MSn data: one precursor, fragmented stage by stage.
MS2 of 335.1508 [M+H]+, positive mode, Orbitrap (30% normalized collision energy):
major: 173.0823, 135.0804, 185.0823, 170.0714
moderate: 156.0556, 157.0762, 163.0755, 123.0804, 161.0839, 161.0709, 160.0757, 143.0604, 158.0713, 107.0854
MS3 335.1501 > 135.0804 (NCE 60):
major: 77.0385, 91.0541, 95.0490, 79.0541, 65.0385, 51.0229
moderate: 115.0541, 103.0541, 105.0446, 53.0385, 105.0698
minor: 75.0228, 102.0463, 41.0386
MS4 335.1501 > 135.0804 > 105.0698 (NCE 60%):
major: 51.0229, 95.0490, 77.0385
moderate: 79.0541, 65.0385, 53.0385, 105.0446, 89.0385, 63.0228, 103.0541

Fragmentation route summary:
C19H19N4O2+ -(C10H8N4O)-> C9H11O+ -(CH2O)-> C8H9+
Q: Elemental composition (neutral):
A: C19H18N4O2
Q: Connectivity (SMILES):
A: Cc1cc(C)cc(OCC(=O)NN=Cc2cnc3ccccc3n2)c1
